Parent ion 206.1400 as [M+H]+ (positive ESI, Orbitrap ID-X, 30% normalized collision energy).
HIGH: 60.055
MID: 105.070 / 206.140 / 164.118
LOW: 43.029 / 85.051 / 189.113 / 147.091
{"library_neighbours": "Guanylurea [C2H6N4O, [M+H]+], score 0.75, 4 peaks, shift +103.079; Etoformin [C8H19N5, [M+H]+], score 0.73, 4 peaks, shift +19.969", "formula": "C10H15N5", "fragments": "105.070 C8H9+; 60.055 CH6N3+; 43.029 CH3N2+", "class": "Organic nitrogen compounds > Organonitrogen compounds > Guanidines", "smiles": "NC(N)=NC(N)=NCCc1ccccc1", "name": "Phenformin"}
